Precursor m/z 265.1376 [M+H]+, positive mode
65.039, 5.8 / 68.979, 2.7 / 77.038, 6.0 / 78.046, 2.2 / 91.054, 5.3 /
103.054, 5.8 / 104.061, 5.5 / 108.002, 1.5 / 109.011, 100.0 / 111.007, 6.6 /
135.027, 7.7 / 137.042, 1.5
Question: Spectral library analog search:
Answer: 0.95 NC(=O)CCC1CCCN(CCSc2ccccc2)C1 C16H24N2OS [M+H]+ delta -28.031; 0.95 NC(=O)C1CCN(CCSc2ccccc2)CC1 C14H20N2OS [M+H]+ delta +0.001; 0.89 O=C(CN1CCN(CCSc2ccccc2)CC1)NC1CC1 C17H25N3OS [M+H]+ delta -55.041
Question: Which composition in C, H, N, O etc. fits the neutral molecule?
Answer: C14H20N2OS
Question: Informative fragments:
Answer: 77.038 = phenyl
Question: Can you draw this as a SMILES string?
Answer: O=C(NCCSc1ccccc1)NC1CCCC1
Question: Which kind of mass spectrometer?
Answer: Bruker timsTOF Pro 2
Question: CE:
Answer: 60 eV
Question: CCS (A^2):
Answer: 163.3
